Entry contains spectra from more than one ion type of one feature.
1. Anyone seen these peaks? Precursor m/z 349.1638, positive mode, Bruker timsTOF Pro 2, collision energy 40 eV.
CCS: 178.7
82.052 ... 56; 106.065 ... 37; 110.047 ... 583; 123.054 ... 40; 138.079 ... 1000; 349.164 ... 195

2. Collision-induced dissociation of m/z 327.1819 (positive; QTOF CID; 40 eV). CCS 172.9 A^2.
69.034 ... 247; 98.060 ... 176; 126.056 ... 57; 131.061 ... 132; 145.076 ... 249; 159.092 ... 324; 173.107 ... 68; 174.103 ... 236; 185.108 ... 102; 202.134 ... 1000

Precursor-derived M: 326.1746 from 349.1638 as [M+Na]+, 326.1746 from 327.1819 as [M+H]+.
{"formula": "C18H22N4O2", "fragments": "from the [M+Na]+ precursor, 138.079 C7H10N2O+; 123.054 C6H7N2O+; 110.047 C5H6N2O+; 106.065 C7H8N+; 82.052 C4H6N2+", "smiles": "N#Cc1ccccc1N1CCCN(C(=O)CNC(=O)C2CC2)CC1", "name": "N-{2-[4-(2-cyanophenyl)-1,4-diazepan-1-yl]-2-oxoethyl}cyclopropanecarboxamide"}
